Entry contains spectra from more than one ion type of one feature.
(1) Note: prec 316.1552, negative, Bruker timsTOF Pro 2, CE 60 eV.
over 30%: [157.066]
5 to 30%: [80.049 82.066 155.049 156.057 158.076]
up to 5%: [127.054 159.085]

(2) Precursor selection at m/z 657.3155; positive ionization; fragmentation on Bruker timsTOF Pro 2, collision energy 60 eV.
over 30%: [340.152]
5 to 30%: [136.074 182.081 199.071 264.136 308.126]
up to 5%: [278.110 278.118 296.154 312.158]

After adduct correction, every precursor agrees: 317.1625 from 316.1552 as [M-H]-, 317.1631 from 657.3155 as [2M+Na]+.
{"formula": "C18H23NO4", "fragments": "from the [2M+Na]+ precursor, 340.152 C18H23NNaO4+; 308.126 C17H19NNaO3+; 264.136 C16H19NNaO+; 182.081 C9H12NO3+; 136.074 C6H11NNaO+", "smiles": "COCC1(C(=O)O)CCCN1C(=O)Cc1ccc2c(c1)CCC2"}
